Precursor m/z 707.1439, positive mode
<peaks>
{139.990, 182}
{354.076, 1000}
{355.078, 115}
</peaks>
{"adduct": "[2M+H]+", "formula": "C17H12ClN5O2", "fragments": "354.076 C17H13ClN5O2+", "smiles": "Cc1c[nH]c(=O)n1-c1cccc(-c2noc(-c3ccncc3Cl)n2)c1", "name": "1-{3-[5-(3-chloropyridin-4-yl)-1,2,4-oxadiazol-3-yl]phenyl}-5-methyl-2,3-dihydro-1H-imidazol-2-one", "instrument": "Bruker timsTOF Pro 2", "collision_energy": "40 eV", "ccs": "252.3"}
